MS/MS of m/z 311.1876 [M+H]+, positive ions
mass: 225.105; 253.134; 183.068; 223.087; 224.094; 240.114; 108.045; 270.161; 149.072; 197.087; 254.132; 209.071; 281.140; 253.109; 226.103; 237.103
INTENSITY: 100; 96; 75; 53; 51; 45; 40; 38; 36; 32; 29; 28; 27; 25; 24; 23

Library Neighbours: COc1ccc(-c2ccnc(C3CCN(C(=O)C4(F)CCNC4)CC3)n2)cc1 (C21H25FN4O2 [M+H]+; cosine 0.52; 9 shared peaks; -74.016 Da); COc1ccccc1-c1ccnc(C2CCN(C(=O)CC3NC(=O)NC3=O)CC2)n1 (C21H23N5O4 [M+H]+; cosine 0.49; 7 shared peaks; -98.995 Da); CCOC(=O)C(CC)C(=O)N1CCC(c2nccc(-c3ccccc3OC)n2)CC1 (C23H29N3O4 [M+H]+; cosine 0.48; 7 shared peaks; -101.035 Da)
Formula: C18H22N4O
Precursor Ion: C18H23N4O+
Fragments: 270.161 C16H20N3O+, 253.134 C16H17N2O+, 240.114 C14H14N3O+, 224.094 C14H12N2O+, 223.087 C14H11N2O+
Neutral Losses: C2H3N (acetonitrile) to 270.161
Smiles: CCc1nc(C)ncc1C(=O)N1CCN(CC)c2ccccc21
Instrument: Bruker timsTOF Pro 2
Collision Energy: 40 eV
Ccs: 175.1
